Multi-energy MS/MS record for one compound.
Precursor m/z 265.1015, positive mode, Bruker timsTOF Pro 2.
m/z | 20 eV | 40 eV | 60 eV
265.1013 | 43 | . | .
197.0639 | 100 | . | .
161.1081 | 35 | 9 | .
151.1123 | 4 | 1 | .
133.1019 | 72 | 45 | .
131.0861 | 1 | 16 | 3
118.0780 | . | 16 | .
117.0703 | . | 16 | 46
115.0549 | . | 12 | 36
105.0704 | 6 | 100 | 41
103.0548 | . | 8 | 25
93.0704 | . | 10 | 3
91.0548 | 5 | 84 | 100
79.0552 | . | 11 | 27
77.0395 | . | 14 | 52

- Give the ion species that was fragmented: [M+H]+
- Which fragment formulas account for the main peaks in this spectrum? 197.0639 C10H13O2S+; 133.1019 C10H13+; 131.0861 C10H11+; 118.0780 C9H10+; 117.0703 C9H9+; 115.0549 C9H7+; 79.0552 C6H7+; 77.0395 C6H5+
- Top-ranked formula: C13H16N2O2S
- 2D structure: c1(C(C)(C)C)ccc(S(=O)(=O)n2ccnc2)cc1
- Which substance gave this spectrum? 1-(4-tert-butylbenzenesulfonyl)-1H-imidazole
